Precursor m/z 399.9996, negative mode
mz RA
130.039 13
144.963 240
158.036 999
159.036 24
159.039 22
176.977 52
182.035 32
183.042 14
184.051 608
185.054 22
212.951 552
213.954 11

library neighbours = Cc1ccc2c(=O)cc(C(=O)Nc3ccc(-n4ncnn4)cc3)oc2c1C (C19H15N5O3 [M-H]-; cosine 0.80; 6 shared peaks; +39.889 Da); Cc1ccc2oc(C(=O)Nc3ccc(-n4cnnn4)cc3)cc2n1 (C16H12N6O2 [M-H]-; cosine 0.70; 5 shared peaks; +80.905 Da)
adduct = [M-H]-
formula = C17H9Cl2N5O3
fragments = 212.951 C9H3Cl2O2-, 176.977 C9H2ClO2-
groups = amide; benzene ring; aryl chloride
smiles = O=C(Nc1ccc(-n2ncnn2)cc1)c1cc(=O)c2cc(Cl)cc(Cl)c2o1
instrument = Bruker timsTOF Pro 2
collision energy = 40 eV
ccs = 192.2
